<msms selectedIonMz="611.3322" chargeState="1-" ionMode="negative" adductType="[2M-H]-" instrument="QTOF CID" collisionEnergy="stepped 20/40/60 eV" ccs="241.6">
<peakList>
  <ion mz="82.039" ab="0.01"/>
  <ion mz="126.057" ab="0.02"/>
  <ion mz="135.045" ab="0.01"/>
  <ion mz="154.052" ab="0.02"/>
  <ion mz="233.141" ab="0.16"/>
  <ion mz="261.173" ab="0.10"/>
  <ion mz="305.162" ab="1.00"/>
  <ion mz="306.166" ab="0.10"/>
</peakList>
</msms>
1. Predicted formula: C15H22N4O3
2. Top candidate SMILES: O=C(CN1CCCC1C(=O)O)Nc1ccnn1C1CCCC1
